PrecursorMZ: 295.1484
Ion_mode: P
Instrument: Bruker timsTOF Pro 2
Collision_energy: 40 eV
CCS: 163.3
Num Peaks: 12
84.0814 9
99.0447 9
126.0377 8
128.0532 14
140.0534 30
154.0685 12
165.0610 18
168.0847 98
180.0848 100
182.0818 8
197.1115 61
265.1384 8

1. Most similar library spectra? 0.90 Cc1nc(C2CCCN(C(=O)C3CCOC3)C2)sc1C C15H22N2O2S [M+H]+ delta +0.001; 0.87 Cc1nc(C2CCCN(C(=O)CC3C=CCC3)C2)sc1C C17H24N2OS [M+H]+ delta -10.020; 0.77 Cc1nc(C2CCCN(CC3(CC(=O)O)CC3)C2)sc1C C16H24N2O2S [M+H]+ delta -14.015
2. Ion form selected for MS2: [M+H]+
3. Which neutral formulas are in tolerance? C12H23FN2O3S (-0.7 ppm), C20H19FO (-3.0 ppm), C15H22N2O2S (+3.1 ppm), C12H18N6O3 (-9.9 ppm); 25 CHNOPSFCl formulas within 10 ppm
4. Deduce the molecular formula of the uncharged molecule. C15H22N2O2S
5. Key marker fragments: 84.0814 = tetrahydropyridinium (piperidine type)
6. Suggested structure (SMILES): CCc1csc(C2CCCN(C(=O)C3CCOC3)C2)n1
